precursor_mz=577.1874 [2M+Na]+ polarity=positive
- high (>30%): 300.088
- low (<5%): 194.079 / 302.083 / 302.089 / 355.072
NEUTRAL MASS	277.0984
FORMULA	C11H19NO5S
FRAGMENTS	300.088 C11H19NNaO5S+, 194.079 C8H13NNaO3+
GROUPS	carboxylic acid; amide; sulfone; piperidine
SMILES	CC(C)S(=O)(=O)CC(=O)N1CCCC(C(=O)O)C1
NAME	1-[2-(propane-2-sulfonyl)acetyl]piperidine-3-carboxylic acid
INSTRUMENT	Bruker timsTOF Pro 2
COLLISION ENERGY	stepped 20/40/60 eV
CCS	218.6
